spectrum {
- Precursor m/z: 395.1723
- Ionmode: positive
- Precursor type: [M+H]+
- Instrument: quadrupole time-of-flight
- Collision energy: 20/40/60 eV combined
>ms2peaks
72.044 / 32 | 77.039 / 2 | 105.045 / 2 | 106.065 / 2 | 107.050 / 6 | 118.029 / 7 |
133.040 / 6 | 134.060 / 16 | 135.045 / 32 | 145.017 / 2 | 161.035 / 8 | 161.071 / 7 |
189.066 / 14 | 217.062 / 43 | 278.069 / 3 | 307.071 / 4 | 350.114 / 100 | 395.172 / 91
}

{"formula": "C21H22N4O4", "smiles": "CCn1c(=O)[nH]c2cc(C(=O)Nc3ccc(C(=O)N(C)C)c(C)c3)ccc2c1=O"}
